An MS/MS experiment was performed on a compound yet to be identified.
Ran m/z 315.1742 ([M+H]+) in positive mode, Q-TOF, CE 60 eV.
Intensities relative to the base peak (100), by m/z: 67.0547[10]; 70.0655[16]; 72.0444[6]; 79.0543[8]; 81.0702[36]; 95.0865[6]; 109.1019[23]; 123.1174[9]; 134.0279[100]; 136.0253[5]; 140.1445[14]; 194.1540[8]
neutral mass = 314.1664
precursor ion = C15H27N2O3S+
fragments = 194.1540 C12H20NO+, 140.1445 C9H18N+, 134.0279 C4H8NO2S+, 123.1174 C9H15+, 109.1019 C8H13+, 81.0702 C6H9+, 70.0655 C4H8N+, 67.0547 C5H7+
diagnostic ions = 70.0655 = pyrrolinium (proline/pyrrolidine immonium)
formula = C15H26N2O3S
rdbe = 4
groups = amide; sulfonamide; pyrrolidine
smiles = CC1(C)CN(C(=O)CCN2CCCS2(=O)=O)C2CCCC21
